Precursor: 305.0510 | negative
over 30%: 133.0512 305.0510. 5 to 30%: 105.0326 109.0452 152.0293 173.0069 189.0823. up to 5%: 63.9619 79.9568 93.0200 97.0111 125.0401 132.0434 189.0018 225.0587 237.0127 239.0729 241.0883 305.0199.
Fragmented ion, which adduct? [M-H]-
Give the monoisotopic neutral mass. 306.0587
Which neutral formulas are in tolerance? C13H11FN4O2S (-1.3 ppm), C13H17ClFO3P (-1.7 ppm), C7H14Cl2F2N6O (+2.8 ppm), C10H17F3O3S2 (+3.8 ppm); 35 CHNOPSFCl formulas within 5 ppm
Formula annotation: C13H11FN4O2S
Total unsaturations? 10
So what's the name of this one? 4-FLUORO-3-METHYL-N-{[1,2,4]TRIAZOLO[4,3-A]PYRIDIN-8-YL}BENZENE-1-SULFONAMIDE
Deduced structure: Cc1cc(S(=O)(=O)Nc2cccn3cnnc23)ccc1F
Instrument: Orbitrap ID-X
Collision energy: NCE 20/45/60 merged
